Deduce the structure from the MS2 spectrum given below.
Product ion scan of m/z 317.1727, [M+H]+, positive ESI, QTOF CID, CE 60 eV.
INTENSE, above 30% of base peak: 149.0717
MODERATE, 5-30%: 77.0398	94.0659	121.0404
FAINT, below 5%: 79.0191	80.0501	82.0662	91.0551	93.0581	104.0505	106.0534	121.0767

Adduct [M+H]+ -> M = 317.1727 - 1.0073 = 316.1654 Da
Within 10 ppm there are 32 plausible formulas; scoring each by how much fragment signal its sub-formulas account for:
C12H21FN6O3 -1.6 ppm, 100%
C15H20N6O2 +2.1 ppm, 100%
C10H21ClN10 +4.8 ppm, 100%
No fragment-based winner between C15H20N6O2 and C10H21ClN10; C15H20N6O2 is assigned (+2.1 ppm, RDBE 9).
Proposed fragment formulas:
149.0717 C8H9N2O+, loss of C7H12N4O
121.0404 C6H5N2O+, loss of C9H16N4O
80.0501 C5H6N+, loss of C10H15N5O2
What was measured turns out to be O=C(c1[nH]nc2c1CCCC2)N1CCC(O)(Cn2ccnn2)C1, i.e. C15H20N6O2.
